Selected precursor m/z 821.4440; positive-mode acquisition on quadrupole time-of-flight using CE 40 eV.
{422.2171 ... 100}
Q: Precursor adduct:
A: [2M+Na]+
Q: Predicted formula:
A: C21H29N5O3
